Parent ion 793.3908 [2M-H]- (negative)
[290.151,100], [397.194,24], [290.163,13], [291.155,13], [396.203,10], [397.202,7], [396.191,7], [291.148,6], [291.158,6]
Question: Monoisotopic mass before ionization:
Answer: 397.2002
Question: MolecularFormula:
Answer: C22H27N3O4
Question: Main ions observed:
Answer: 396.191 C22H26N3O4-, 290.151 C15H20N3O3-
Question: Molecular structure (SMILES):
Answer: CC1Cc2c(C(=O)N3Cc4ccccc4OC4(CCOCC4)C3)n[nH]c2C(C)O1
Question: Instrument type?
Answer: Bruker timsTOF Pro 2
Question: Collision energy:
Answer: 40 eV
Question: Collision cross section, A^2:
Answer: 280.6
